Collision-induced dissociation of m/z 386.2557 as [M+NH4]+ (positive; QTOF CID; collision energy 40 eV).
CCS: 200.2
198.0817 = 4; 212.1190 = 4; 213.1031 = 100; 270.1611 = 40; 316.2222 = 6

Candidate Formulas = C15H34Cl2N6 (-0.9 ppm), C18H29FN4O3 (-1.3 ppm), C21H28N4O2 (+1.8 ppm), C15H30F2N4O4 (-4.4 ppm), C17H24N10 (+9.1 ppm); 41 CHNOPSFCl formulas within 10 ppm
Formula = C21H28N4O2
Fragments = 270.1611 C16H20N3O+; 213.1031 C13H13N2O+; 212.1190 C13H14N3+
Smiles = C(CC)(CC)N(C(=O)c1cc2n(n1)CCCO2)C1CCCc2cccnc21
Name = N-(pentan-3-yl)-N-(5,6,7,8-tetrahydroquinolin-8-yl)-5H,6H,7H-pyrazolo[3,2-b][1,3]oxazine-2-carboxamide
